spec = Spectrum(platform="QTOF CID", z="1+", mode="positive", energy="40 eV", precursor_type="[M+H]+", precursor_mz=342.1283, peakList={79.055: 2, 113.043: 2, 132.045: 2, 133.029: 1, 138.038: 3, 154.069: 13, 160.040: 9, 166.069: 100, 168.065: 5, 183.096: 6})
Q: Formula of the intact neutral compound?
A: C18H19N3O2S
Q: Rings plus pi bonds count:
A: 11
Q: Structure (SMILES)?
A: O=C(Cc1noc2ccccc12)NCCc1nc2c(s1)CCCC2
